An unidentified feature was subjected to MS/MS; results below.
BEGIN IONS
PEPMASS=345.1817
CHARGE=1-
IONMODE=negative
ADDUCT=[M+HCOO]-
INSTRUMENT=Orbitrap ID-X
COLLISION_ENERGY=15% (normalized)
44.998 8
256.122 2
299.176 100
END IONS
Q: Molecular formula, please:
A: C18H24N2O2
Q: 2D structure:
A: CC(C)Oc1ccc(NC(=O)C(C(C)C)n2cccc2)cc1
